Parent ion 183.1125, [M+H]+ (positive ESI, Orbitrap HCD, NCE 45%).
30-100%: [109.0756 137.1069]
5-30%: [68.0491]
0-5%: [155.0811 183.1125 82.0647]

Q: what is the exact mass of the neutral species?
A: 182.1055
Q: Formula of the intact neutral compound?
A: C9H14N2O2
Q: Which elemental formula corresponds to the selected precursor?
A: C9H15N2O2+
Q: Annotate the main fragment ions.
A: 155.0811 C7H11N2O2+; 137.1069 C8H13N2+; 109.0756 C6H9N2+
Q: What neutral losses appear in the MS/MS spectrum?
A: C2H4 (ethylene) to 155.0811; CH2O2 (formic acid (or H2O + CO)) to 137.1069
Q: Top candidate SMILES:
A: CCn1nc(C)c(CC(=O)O)c1C
